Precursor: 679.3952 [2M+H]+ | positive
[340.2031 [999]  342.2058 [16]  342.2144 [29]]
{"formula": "C20H25N3O2", "precursor_ion": "C40H51N6O4+", "fragments": "340.2031 C20H26N3O2+", "instrument": "Bruker timsTOF Pro 2", "collision_energy": "20 eV", "ccs": "273.6"}
